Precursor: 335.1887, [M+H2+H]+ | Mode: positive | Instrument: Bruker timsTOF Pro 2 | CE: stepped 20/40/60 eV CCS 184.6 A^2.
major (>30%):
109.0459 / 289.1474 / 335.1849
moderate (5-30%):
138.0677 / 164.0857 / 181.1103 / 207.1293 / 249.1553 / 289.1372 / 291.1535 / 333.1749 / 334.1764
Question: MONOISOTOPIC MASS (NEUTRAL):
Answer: 332.1649
Question: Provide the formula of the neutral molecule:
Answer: C17H21FN4O2
Question: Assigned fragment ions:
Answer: 289.1474 C15H18FN4O+, 109.0459 C7H6F+
Question: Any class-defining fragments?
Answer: 109.0459 = fluorobenzyl
Question: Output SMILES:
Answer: n1cc(OCCO)nc(N2CCN(Cc3cccc(F)c3)CC2)c1
